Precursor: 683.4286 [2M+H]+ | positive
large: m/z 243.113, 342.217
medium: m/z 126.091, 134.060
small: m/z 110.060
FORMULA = C20H27N3O2
SMILES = Cc1cc(C(=O)N2CCCCC2C)ccc1NCc1c(C)noc1C
INSTRUMENT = Bruker timsTOF Pro 2
COLLISION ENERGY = 60 eV
CCS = 261.6
